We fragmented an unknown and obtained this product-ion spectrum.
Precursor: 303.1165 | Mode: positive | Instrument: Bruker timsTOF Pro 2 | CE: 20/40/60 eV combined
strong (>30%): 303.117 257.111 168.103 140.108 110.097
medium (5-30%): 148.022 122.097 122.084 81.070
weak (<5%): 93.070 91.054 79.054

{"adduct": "[M+H]+", "formula": "C16H18N2O2S", "smiles": "O=C(O)C1C2CCCC2CN1Cc1nc2ccccc2s1"}
